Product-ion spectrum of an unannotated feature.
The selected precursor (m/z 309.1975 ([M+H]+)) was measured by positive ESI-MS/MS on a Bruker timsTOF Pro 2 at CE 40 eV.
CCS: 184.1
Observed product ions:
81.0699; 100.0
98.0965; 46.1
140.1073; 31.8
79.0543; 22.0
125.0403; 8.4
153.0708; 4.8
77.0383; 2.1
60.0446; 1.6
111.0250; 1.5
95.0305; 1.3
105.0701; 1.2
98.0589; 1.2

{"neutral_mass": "308.1900", "precursor_ion": "C17H26FN2O2+", "fragments": "153.0708 C9H10FO+; 140.1073 C8H14NO+; 125.0403 C7H6FO+; 98.0965 C6H12N+; 81.0699 C6H9+; 79.0543 C6H7+", "diagnostic_ions": "77.0383 = phenyl", "formula": "C17H25FN2O2", "rdbe": "6", "groups": "amide, secondary amine, benzene ring, aryl fluoride", "name": "N-(4-{[1-(4-fluorophenoxy)propan-2-yl]amino}cyclohexyl)acetamide", "smiles": "CC(=O)NC1CCC(NC(C)COc2ccc(F)cc2)CC1"}
